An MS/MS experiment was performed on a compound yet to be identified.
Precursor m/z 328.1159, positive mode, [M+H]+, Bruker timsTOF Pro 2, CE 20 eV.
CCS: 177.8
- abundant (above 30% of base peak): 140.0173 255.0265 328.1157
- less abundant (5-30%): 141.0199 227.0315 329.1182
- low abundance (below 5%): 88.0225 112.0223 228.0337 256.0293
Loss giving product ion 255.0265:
C4H11N
Candidate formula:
C14H21N3O2S2
Double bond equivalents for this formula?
6
Identify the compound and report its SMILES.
Cc1nc(C)c(C(=O)N2CSCC2C(=O)NC(C)(C)C)s1
